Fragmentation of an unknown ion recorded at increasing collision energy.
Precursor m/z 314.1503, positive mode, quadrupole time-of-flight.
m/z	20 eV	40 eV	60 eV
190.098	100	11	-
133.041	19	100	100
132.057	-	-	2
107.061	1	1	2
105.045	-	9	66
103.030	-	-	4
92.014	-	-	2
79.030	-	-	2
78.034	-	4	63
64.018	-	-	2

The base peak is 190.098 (C10H12N3O+) when the collision energy is low and 133.041 (C7H5N2O+) when it is high.
So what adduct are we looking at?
[M+H]+
Main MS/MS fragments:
190.098 C10H12N3O+, 133.041 C7H5N2O+, 105.045 C6H5N2+, 78.034 C5H4N+
Identify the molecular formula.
C17H19N3O3
Annotated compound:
4-cyano-N-[1-(2-methoxyphenoxy)propan-2-yl]-1-methyl-1H-pyrrole-2-carboxamide
Structure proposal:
COc1ccccc1OCC(C)NC(=O)c1cc(C#N)cn1C
